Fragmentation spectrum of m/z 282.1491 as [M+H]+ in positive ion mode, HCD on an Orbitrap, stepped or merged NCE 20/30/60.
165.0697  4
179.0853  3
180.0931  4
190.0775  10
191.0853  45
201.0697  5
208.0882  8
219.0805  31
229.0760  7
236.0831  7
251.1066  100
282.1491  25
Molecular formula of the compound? C18H19NO2
Fragment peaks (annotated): 251.1066 C17H15O2+, 219.0805 C16H11O+, 191.0853 C15H11+
Name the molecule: (-)-Lirinidine
Resolved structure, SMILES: COc1cc2c3c(c1O)-c1ccccc1CC3N(C)CC2
